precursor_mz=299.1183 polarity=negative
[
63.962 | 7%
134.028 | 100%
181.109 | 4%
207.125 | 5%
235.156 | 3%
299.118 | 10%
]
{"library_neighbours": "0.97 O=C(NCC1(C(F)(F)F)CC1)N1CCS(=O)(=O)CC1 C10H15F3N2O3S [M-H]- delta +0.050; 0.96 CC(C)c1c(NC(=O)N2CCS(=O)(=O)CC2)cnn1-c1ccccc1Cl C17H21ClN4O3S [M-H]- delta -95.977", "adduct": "[M-H]-", "formula": "C12H20N4O3S", "precursor_ion": "C12H19N4O3S-", "smiles": "c1c(NC(=O)N2CCS(=O)(=O)CC2)cnn1C(C)(C)C", "instrument": "Orbitrap ID-X", "collision_energy": "NCE 20%"}
